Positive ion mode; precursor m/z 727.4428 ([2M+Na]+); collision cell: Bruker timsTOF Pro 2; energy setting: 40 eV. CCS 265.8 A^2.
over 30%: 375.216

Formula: C21H28N4O
Rdbe: 10
